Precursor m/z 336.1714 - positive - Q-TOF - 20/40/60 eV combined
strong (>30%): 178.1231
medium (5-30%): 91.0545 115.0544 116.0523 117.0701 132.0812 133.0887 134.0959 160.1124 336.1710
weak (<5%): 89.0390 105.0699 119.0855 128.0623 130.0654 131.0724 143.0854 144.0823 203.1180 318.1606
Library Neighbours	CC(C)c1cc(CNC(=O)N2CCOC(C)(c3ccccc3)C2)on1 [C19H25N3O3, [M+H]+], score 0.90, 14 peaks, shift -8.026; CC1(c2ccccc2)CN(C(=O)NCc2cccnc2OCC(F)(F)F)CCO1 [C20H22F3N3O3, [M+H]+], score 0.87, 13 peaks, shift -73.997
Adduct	[M+H]+
Formula	C20H21N3O2
Fragments	178.1231 C11H16NO+, 117.0701 C9H9+, 115.0544 C9H7+
Rdbe	12
Name	N-[(3-cyanophenyl)methyl]-2-methyl-2-phenylmorpholine-4-carboxamide
Smiles	CC1(c2ccccc2)CN(C(=O)NCc2cccc(C#N)c2)CCO1
